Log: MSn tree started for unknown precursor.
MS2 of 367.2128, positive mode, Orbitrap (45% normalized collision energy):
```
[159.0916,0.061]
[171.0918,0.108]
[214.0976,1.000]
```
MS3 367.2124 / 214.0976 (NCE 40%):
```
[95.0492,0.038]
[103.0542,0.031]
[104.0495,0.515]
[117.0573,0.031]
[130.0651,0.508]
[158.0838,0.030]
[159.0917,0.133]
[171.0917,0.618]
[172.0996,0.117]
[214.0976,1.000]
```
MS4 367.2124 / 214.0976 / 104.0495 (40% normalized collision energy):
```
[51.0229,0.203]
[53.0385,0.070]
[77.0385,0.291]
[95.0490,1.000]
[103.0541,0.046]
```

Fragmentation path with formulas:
C21H27N4O2+, minus C9H15NO gives C12H12N3O+
adduct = [M+H]+
formula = C21H26N4O2
smiles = COC1C2CC3CN(C(=O)NCc4cnc(C)n4-c4ccccc4)C1C3C2
